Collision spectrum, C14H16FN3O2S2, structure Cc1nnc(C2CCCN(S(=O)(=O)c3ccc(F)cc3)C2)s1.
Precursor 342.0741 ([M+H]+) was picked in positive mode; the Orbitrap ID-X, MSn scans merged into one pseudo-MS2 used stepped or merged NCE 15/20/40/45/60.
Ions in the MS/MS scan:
57.0570[0.03] "C3H7N+"
68.0491[0.10] "C4H6N+"
75.0228[0.04] "C6H3+"
82.0648[0.06] "C5H8N+"
83.0726[0.23] "C5H9N+"
101.0165[0.04] "C3H5N2S+"
113.0395[0.04]
123.0351[0.11]
127.0322[0.06] "C5H7N2S+"
152.0401[0.02] "C7H8N2S+"
153.0479[0.05] "C7H9N2S+"
155.0635[0.02] "C7H11N2S+"
158.9909[0.11] "C6H4FO2S+"
167.0636[0.10] "C8H11N2S+"
246.0364[0.03] "C8H12N3O2S2+"
342.0737[1.00] "C14H17FN3O2S2+"
